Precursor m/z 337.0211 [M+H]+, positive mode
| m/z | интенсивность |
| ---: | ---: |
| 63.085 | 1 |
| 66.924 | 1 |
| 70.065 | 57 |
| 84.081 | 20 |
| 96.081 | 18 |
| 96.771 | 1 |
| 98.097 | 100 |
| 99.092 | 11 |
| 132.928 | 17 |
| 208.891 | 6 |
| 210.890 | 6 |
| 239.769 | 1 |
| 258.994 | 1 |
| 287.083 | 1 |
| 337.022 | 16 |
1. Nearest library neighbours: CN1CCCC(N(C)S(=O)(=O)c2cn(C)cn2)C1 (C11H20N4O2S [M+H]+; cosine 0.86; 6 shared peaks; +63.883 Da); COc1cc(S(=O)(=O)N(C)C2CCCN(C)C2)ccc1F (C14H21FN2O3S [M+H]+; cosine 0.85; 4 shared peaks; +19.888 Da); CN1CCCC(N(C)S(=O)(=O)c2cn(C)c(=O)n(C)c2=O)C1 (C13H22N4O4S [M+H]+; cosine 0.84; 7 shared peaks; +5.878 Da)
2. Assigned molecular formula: C11H17BrN2O3S
3. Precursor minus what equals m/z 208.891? C7H16N2
4. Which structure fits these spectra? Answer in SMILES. c1cc(S(=O)(=O)N(C)C2CCCN(C)C2)oc1Br
5. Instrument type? Bruker timsTOF Pro 2
6. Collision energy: 40 eV
7. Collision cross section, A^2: 168.6
